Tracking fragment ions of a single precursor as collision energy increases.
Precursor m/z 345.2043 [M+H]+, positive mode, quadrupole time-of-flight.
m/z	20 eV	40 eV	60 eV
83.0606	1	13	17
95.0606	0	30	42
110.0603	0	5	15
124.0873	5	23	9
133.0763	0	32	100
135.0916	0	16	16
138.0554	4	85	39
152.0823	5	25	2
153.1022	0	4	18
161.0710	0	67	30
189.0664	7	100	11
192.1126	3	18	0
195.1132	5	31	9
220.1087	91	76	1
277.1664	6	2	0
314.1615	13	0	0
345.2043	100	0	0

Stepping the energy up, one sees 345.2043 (C17H25N6O2+) lose its lead to 133.0763 (C8H9N2+).
FORMULA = C17H24N6O2
SMILES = CN(CCn1cccn1)C(=O)C1CCC(=O)N(C)C1c1nccn1C
